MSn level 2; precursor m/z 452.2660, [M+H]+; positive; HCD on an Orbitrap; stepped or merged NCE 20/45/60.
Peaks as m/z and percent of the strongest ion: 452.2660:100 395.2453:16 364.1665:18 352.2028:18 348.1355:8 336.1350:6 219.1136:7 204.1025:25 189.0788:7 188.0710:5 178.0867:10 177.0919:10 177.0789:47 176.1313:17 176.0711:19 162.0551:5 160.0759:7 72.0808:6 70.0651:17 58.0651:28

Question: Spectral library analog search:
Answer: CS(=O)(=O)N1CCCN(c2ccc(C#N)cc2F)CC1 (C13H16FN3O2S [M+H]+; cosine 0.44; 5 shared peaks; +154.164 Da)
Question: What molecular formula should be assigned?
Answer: C25H33N5O3
Question: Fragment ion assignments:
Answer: 352.2028 C21H26N3O2+, 204.1025 C12H14NO2+, 177.0789 C10H11NO2+, 176.0711 C10H10NO2+, 58.0651 C3H8N+
Question: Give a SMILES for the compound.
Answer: CNC(=O)N1N=C(c2ccc(N3CCN(C)CC3)cc2)c2cc(OC)c(OC)cc2CC1C
Question: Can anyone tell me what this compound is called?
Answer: (rac)-BAY1238097
